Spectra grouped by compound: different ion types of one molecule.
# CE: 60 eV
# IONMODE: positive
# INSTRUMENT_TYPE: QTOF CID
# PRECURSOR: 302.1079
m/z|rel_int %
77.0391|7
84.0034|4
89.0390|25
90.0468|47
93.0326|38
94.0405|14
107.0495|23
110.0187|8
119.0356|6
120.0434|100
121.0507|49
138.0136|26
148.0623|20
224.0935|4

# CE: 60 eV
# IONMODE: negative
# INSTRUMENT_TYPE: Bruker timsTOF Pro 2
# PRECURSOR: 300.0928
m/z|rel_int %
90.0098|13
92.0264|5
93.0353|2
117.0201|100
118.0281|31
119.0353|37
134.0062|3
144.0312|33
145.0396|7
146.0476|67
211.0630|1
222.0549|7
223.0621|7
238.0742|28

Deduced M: 301.1006 from 302.1079 as [M+H]+, 301.1001 from 300.0928 as [M-H]-.
Q: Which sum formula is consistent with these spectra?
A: C14H15N5OS
Q: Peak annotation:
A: from the [M+H]+ precursor, 148.0623 C6H6N5+; 121.0507 C5H5N4+; 110.0187 C6H6S+; 90.0468 C7H6+; 89.0390 C7H5+
Q: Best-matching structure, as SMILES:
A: CN(Cc1ccc(S(C)=O)cc1)c1ncnc2nc[nH]c12
